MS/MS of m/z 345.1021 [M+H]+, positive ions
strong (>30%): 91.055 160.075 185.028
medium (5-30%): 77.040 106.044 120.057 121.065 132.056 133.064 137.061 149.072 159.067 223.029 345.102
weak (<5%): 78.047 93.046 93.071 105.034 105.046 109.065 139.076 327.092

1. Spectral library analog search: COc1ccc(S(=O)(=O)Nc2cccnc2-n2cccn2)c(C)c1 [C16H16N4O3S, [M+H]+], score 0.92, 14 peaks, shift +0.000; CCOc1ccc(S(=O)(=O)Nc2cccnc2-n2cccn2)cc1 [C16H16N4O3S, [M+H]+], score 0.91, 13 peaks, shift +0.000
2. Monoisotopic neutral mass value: 344.0943
3. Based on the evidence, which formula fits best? C16H16N4O3S
4. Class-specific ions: 77.040 = phenyl
5. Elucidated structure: COc1ccc(S(=O)(=O)Nc2cccnc2-n2cccn2)cc1C
6. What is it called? 4-methoxy-3-methyl-N-[2-(1H-pyrazol-1-yl)pyridin-3-yl]benzene-1-sulfonamide
7. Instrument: Bruker timsTOF Pro 2
8. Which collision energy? 20/40/60 eV combined
9. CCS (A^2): 174.4
